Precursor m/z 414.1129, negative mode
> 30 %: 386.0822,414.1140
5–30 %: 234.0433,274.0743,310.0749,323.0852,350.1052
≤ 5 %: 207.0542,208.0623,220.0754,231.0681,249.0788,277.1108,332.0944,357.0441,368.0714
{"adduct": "[M-H]-", "neutral_mass": "415.1200", "formula": "C23H18ClN5O", "neutral_losses": "C2H4 (ethylene) to 386.0822", "smiles": "C1CC(Cn2c(NC(=O)c3ccccc3Cl)c(C#N)c3nc4ccccc4nc32)C1", "name": "2-chloro-N-[3-cyano-1-(cyclobutylmethyl)-1H-pyrrolo[2,3-b]quinoxalin-2-yl]benzamide", "instrument": "Bruker timsTOF Pro 2", "collision_energy": "40 eV", "ccs": "201.6"}
